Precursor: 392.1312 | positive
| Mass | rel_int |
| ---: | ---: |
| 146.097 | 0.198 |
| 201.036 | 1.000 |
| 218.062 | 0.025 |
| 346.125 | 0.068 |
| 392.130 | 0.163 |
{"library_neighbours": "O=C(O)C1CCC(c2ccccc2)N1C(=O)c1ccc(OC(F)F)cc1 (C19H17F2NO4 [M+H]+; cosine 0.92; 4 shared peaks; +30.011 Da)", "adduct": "[M+H]+", "candidate_formulas": "C11H22FN3O11 (+0.2 ppm), C20H19F2NO5 (+2.0 ppm), C18H21N3O5S (+9.5 ppm); 127 CHNOPSFCl formulas within 10 ppm", "formula": "C20H19F2NO5", "smiles": "COc1cc(C(=O)N2C(C(=O)O)CCC2c2ccccc2)ccc1OC(F)F", "instrument": "Bruker timsTOF Pro 2", "collision_energy": "20 eV", "ccs": "183.3"}
